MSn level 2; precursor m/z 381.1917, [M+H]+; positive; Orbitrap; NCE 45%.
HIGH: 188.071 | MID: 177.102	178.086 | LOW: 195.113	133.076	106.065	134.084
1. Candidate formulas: C21H24N4O3 (-1.1 ppm), C16H33ClN4S2 (+2.4 ppm), C15H30Cl2N6O (-3.7 ppm); 34 CHNOPSFCl formulas within 5 ppm
2. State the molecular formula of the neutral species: C21H24N4O3
3. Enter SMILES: CC1(C)C(=O)Nc2cc(C(=O)NCc3cccc(N4CCOCC4)n3)ccc21
